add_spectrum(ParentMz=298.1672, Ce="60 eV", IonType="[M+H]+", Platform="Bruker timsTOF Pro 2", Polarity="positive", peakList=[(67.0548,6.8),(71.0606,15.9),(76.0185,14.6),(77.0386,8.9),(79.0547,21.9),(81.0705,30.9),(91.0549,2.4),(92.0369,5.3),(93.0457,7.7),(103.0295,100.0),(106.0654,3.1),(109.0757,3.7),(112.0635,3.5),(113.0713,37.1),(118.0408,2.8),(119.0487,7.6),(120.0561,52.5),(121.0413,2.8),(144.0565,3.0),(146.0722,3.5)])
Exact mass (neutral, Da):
297.1590
The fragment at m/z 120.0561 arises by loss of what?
C10H14N2O
Empirical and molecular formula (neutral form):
C16H19N5O
SMILES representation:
CCc1nnc(CC2CCC(Nc3ccc(C#N)cn3)C2)o1
